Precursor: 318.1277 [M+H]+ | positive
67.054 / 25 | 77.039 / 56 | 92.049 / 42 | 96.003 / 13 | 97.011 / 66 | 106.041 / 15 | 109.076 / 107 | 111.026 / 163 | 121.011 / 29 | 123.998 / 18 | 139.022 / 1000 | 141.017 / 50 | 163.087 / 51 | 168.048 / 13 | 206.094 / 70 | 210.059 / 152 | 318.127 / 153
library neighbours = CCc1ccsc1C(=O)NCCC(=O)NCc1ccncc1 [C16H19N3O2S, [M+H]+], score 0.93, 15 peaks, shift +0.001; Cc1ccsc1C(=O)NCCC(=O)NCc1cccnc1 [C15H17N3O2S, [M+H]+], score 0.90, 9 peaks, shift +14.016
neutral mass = 317.1198
formula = C16H19N3O2S
fragments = 210.059 C10H12NO2S+; 206.094 C10H12N3O2+; 139.022 C7H7OS+; 111.026 C6H7S+; 109.076 C6H9N2+
smiles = CCc1ccsc1C(=O)NCCC(=O)NCc1cccnc1
name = 3-[(3-ethylthiophen-2-yl)formamido]-N-[(pyridin-3-yl)methyl]propanamide
instrument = Bruker timsTOF Pro 2
collision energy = 20/40/60 eV combined
ccs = 168.8
